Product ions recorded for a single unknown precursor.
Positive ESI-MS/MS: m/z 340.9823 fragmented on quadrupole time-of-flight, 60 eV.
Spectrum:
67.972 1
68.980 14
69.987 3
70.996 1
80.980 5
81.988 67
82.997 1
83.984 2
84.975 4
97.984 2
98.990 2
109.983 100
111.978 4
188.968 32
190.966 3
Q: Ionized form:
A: [M+H]+
Q: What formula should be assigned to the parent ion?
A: C13H10ClN2O3S2+
Q: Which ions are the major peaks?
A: 81.988 C4H2S+; 80.980 C4HS+
Q: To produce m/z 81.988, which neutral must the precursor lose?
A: C9H8ClN2O3S
Q: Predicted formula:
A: C13H9ClN2O3S2
Q: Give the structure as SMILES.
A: CS(=O)(=O)c1cc(-c2nc(-c3cccc(Cl)c3)no2)cs1
